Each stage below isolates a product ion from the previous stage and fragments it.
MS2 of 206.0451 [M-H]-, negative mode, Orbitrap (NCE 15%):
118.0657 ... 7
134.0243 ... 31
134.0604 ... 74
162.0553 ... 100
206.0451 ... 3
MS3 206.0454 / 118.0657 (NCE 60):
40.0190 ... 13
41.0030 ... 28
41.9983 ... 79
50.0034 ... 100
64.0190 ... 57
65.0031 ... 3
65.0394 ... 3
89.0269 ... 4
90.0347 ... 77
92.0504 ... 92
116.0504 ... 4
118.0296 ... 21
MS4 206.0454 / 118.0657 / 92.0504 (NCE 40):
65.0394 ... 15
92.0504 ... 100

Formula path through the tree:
C10H8NO4-, minus C2O4 gives C8H8N-, minus C2H2 gives C6H6N-
1. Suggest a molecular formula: C10H9NO4
2. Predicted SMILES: CC(C(=O)O)n1c(=O)oc2ccccc21
